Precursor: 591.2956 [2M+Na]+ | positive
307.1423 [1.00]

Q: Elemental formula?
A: C17H20N2O2
Q: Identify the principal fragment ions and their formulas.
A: 307.1423 C17H20N2NaO2+
Q: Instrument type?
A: Bruker timsTOF Pro 2
Q: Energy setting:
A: 20 eV
Q: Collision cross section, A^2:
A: 257.1
